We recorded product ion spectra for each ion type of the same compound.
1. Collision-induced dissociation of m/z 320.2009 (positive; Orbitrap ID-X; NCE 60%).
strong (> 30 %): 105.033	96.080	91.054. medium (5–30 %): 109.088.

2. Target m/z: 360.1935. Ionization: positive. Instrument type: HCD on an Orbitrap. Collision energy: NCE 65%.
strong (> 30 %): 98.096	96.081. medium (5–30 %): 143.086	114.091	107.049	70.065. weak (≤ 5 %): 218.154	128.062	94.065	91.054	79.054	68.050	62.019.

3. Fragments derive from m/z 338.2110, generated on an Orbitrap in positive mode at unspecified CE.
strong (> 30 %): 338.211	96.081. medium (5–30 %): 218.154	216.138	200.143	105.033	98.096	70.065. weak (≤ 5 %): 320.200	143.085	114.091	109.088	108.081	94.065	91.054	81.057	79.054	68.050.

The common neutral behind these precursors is 337.2042 from 320.2009 as [M+H-H2O]+; 337.2043 from 360.1935 as [M+Na]+; 337.2037 from 338.2110 as [M+H]+.
FORMULA: C22H27NO2
FRAGMENTS: from the [M+H]+ precursor, 216.138 C14H18NO+, 200.143 C14H18N+, 105.033 C7H5O+, 98.096 C6H12N+, 96.081 C6H10N+
CLASS: Carbonyl compounds
SMILES: CN1C(CC(=O)c2ccccc2)CCCC1CC(O)c1ccccc1
NAME: lobeline
